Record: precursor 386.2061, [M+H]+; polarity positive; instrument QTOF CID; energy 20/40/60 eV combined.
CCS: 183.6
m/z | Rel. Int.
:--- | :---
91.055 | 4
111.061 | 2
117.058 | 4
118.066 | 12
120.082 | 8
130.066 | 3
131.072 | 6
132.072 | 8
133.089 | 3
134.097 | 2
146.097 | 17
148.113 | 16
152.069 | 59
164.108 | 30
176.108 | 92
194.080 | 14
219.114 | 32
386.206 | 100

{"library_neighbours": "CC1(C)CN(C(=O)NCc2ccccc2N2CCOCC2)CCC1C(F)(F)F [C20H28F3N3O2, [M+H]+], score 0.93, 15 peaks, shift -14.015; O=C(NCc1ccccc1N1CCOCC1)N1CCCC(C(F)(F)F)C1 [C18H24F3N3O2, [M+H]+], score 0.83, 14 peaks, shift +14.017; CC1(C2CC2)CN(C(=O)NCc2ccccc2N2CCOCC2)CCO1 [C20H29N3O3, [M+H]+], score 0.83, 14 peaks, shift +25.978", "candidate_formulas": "C16H27F4N3O3 (-0.1 ppm), C19H26F3N3O2 (+2.9 ppm), C15H29F2N3O6 (-9.4 ppm); 64 CHNOPSFCl formulas within 10 ppm", "formula": "C19H26F3N3O2", "name": "2,2-dimethyl-N-{[2-(morpholin-4-yl)phenyl]methyl}-3-(trifluoromethyl)pyrrolidine-1-carboxamide", "smiles": "CC1(C)C(C(F)(F)F)CCN1C(=O)NCc1ccccc1N1CCOCC1"}
